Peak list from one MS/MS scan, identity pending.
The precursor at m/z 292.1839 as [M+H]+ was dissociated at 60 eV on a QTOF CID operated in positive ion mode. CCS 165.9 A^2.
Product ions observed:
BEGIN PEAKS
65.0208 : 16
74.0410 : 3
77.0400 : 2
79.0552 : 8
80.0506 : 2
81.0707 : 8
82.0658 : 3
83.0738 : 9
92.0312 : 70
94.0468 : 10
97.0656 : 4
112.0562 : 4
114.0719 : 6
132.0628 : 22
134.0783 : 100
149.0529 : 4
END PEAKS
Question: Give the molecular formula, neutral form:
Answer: C13H23F2N3O2
Question: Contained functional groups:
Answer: tertiary amine, urea, pyrrolidine
Question: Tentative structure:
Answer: O=C(NCC1CCCOC1)NC1CCN(CC(F)F)C1
Question: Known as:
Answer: 3-[1-(2,2-difluoroethyl)pyrrolidin-3-yl]-1-[(oxan-3-yl)methyl]urea
